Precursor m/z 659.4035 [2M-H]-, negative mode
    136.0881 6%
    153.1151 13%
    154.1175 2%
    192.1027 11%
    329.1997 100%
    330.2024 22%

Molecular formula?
C18H26N4O2
Precursor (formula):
C36H51N8O4-
Present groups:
amide; methoxy; benzene ring
Deduced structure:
COc1cccc(C(C)CC(=O)NC(c2nnc(C)[nH]2)C(C)C)c1
So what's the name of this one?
3-(3-methoxyphenyl)-N-[2-methyl-1-(5-methyl-4H-1,2,4-triazol-3-yl)propyl]butanamide
MS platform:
Bruker timsTOF Pro 2
Collision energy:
stepped 20/40/60 eV
Collision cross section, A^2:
254.3
